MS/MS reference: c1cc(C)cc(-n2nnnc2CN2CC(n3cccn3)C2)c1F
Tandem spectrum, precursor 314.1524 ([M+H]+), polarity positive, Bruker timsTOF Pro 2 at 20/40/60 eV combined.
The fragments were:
SMALL PEAKS (up to 5%): [109.0469 [C7H6F+], 314.1544 [C15H17FN7+]]
MID-SIZE PEAKS (5 to 30%): [107.0605 [C6H7N2+], 150.0718, 163.0670]
BIG PEAKS (over 30%): [68.0497 [C4H6N+], 136.0875 [C7H10N3+]]
Collision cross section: 171.2
